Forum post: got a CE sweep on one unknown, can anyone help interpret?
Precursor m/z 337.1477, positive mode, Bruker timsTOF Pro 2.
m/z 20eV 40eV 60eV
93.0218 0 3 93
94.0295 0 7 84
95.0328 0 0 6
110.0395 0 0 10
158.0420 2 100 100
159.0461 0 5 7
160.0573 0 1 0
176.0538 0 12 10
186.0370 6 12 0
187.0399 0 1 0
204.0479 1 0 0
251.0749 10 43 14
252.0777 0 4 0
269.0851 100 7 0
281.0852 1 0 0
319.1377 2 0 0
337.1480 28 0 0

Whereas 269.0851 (C11H11F2N4O2+) is the most intense fragment under gentle conditions, 158.0420 (C7H6F2NO+) prevails under harsh ones.
ADDUCT	[M+H]+
FRAGMENTS	269.0851 C11H11F2N4O2+, 251.0749 C11H9F2N4O+, 186.0370 C8H6F2NO2+, 158.0420 C7H6F2NO+, 110.0395 C6H5FN+
FORMULA	C16H18F2N4O2
SMILES	CC(C1CC1)n1cc(NC(=O)c2cccc(OCC(F)F)n2)cn1
